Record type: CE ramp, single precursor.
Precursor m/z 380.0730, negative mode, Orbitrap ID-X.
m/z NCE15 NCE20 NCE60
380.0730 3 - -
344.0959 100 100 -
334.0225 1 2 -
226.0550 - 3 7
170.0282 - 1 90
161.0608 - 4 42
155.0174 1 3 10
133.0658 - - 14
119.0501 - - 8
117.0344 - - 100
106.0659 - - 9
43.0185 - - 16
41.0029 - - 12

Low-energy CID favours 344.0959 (C18H18NO4S-), whereas high-energy CID favours 117.0344 (C8H5O-).
Fragmented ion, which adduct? [M+Cl]-. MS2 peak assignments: 344.0959 C18H18NO4S-; 170.0282 C7H8NO2S-; 161.0608 C10H9O2-; 133.0658 C9H9O-; 117.0344 C8H5O-; 43.0185 C2H3O-; 41.0029 C2HO-. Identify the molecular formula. C18H19NO4S. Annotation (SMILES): Cc1cccc(S(=O)(=O)NCCC(O)c2cc3ccccc3o2)c1.
